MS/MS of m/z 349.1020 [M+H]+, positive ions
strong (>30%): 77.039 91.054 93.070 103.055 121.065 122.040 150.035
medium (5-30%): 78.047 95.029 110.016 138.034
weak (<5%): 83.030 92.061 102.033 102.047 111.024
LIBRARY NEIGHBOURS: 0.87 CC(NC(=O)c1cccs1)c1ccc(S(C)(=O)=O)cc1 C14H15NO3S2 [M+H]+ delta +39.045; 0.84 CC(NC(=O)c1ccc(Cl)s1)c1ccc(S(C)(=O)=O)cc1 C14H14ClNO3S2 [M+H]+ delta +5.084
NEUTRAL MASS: 348.0944
CANDIDATE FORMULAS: C17H17FN2O3S (+1.0 ppm), C17H15ClF2N4 (-1.7 ppm), C12H21ClN6S2 (-3.0 ppm); 108 CHNOPSFCl formulas within 10 ppm
FORMULA: C17H17FN2O3S
DIAGNOSTIC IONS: 91.054 = benzyl/tropylium, 77.039 = phenyl
SMILES: CC(NCc1nc2ccc(F)cc2o1)c1ccc(S(C)(=O)=O)cc1
INSTRUMENT: Bruker timsTOF Pro 2
COLLISION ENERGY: 60 eV
CCS: 170.9
